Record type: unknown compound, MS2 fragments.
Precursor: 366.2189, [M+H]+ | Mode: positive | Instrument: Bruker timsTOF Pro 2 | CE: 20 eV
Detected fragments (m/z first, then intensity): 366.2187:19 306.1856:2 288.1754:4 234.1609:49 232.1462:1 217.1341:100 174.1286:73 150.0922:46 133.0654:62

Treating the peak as [M+H]+ leaves a neutral of 366.2189 - 1.0073 = 365.2116 Da.
Formula: C22H27N3O2, +3.5 ppm, RDBE 11 (one of 32 candidates at 10 ppm).
Key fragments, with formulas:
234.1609 C13H20N3O+, loss of C9H8O
217.1341 C13H17N2O+, loss of C9H11NO
174.1286 C12H16N+, loss of C10H12N2O2
150.0922 C9H12NO+, loss of C13H16N2O
133.0654 C9H9O+, loss of C13H19N3O
Possible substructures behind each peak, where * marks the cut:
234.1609 *NC(=O)NC(C)c1cccc(N2CCCC2)c1
217.1341 *C(=O)NC(C)c1cccc(N2CCCC2)c1
174.1286 *C(C)c1cccc(N2CCCC2)c1
150.0922 *NC1c2ccccc2CC1O
Identity: 3-[(1R,2S)-2-hydroxy-2,3-dihydro-1H-inden-1-yl]-1-{1-[3-(pyrrolidin-1-yl)phenyl]ethyl}urea, C22H27N3O2, structure CC(NC(=O)NC1c2ccccc2CC1O)c1cccc(N2CCCC2)c1.
